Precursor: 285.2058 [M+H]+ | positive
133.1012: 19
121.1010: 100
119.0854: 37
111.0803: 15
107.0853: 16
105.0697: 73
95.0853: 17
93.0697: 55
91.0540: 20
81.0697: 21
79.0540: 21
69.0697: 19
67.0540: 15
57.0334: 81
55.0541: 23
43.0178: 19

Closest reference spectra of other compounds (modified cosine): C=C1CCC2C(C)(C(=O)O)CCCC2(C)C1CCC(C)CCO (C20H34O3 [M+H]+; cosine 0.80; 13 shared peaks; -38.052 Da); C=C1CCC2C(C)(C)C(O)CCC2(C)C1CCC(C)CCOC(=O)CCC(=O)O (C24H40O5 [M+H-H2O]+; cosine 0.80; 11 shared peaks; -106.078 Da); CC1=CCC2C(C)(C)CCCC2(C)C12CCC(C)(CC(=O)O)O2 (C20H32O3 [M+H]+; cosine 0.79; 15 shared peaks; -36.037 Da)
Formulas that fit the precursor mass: C16H28O4 (-0.8 ppm), C17H29FS (+4.0 ppm), C7H22F2N10 (-4.1 ppm), C9H25FN6O3 (+4.6 ppm)
Give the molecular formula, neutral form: C16H28O4
Which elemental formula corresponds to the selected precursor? C16H29O4+
What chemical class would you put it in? Oxepanes
Tentative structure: CCCCCCC1OC23OC1CCC2CCC(O)C3O
Which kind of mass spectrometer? Orbitrap ID-X
Collision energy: NCE 60%
